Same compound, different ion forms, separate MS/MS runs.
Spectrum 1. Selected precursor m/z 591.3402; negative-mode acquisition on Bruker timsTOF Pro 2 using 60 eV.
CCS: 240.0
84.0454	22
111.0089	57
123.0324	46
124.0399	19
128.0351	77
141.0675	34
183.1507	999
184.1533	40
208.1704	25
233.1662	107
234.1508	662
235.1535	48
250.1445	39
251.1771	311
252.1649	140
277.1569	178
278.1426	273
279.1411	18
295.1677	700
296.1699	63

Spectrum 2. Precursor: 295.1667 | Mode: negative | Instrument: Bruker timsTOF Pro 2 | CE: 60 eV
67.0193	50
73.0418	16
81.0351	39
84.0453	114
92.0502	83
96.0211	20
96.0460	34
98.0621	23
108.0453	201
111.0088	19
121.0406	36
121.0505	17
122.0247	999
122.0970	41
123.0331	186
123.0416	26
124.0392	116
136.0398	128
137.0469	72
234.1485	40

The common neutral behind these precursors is 296.1737 from 591.3402 as [2M-H]-; 296.1740 from 295.1667 as [M-H]-.
Question: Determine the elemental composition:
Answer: C15H24N2O4
Question: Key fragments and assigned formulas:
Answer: from the [2M-H]- precursor, 295.1677 C15H23N2O4-, 278.1426 C15H20NO4-, 251.1771 C14H23N2O2-, 234.1508 C14H20NO2-, 183.1507 C10H19N2O-
Question: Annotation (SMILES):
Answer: NC(=O)CN(CCC1CCCCC1)C(=O)C1CC1C(=O)O
